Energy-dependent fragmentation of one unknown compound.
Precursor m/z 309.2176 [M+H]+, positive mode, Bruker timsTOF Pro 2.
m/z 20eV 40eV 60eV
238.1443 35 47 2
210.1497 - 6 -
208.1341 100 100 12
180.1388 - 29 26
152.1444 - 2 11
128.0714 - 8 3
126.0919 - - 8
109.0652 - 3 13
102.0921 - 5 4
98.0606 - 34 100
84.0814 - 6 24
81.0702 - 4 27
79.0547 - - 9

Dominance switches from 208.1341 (C12H18NO2+) to 98.0606 (C5H8NO+) across the collision energy range.
Which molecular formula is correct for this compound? C17H28N2O3
Compound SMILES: O=C(C1CCCCC1C(=O)N1CCCC(O)C1)N1CCCC1
